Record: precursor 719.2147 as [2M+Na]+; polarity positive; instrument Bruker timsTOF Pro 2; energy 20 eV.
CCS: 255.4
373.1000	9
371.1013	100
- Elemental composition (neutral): C15H19F3N2O2S
